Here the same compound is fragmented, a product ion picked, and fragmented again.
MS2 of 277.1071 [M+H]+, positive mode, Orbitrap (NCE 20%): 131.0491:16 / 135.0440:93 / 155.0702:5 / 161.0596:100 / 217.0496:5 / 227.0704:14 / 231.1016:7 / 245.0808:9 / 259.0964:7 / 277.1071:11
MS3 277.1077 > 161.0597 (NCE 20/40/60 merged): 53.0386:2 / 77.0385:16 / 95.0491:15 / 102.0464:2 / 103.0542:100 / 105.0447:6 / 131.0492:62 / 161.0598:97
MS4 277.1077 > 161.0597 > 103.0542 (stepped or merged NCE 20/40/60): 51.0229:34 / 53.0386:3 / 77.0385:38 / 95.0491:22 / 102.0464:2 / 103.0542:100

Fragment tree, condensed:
C15H17O5+ -(C5H8O3)-> C10H9O2+ -(C2H2O2)-> C8H7+
Question: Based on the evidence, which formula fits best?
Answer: C15H16O5
Question: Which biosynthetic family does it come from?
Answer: Shikimates and Phenylpropanoids; Styrylpyrones; Kavalactones and derivatives
Question: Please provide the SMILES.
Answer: C1=C(OC)CC(CCc2ccc3c(c2)OCO3)OC1=O
Question: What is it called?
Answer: Dihydromethysticin
Question: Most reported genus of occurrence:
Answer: Piper
